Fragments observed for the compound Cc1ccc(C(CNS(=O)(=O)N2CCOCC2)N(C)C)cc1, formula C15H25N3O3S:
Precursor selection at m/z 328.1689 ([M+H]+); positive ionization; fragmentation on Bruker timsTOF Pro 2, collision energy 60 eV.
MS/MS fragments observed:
{"MZ": [117.058, 105.070, 132.081, 91.054, 86.060, 77.039, 79.054, 103.055, 119.085, 84.044, 90.047, 130.065], "abundance": [1000, 799, 263, 145, 140, 133, 112, 108, 108, 94, 62, 53], "assignment": ["", "C8H9+", "C9H10N+", "C7H7+", "C4H8NO+", "C6H5+", "C6H7+", "C8H7+", "C9H11+", "C4H6NO+", "C7H6+", "C9H8N+"]}
Ion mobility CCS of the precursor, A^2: 177.1
